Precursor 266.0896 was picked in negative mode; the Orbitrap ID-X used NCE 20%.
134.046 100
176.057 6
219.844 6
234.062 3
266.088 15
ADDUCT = [M-H]-
CANDIDATE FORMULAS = C10H13N5O4 (+0.5 ppm), C8H15F2N5OS (+1.3 ppm), C12H20Cl2FN (+4.5 ppm); 7 CHNOPSFCl formulas within 5 ppm
FORMULA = C10H13N5O4
CLASS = Nucleosides, nucleotides, and analogues / Purine nucleosides
GROUPS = alcohol; imidazole; pyrimidine
SMILES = Nc1ncnc2c1ncn2C1OC(CO)C(O)C1O
REPORTED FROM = Crocus sativus, Ophiocordyceps sinensis, Panax ginseng, Isatis tinctoria and 56 more
